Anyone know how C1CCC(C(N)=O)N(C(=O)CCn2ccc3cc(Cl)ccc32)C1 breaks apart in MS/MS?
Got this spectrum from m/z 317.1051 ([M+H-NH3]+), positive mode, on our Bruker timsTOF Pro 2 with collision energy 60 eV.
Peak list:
75.0230/0.03,
77.0385/0.05,
84.0808/0.71,
101.0388/0.21,
102.0462/0.18,
110.0604/0.02,
128.0498/0.69,
129.0570/0.51,
137.0153/0.04,
162.0108/0.04,
164.0268/1.00
CCS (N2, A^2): 164.9
